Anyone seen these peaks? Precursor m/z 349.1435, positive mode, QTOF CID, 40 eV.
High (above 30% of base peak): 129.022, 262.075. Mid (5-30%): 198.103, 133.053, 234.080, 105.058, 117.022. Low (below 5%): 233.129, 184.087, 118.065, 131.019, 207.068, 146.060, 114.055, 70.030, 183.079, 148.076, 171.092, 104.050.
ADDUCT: [M+H]+
PRECURSOR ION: C17H22ClN4O2+
FRAGMENTS: 262.075 C13H13ClN3O+; 198.103 C12H12N3+; 129.022 C5H6ClN2+
NEUTRAL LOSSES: C4H9NO (morpholine) to 262.075
FORMULA: C17H21ClN4O2
SMILES: Cc1ccc(C(=O)N2CCOCC2)cc1NCc1c(Cl)cnn1C
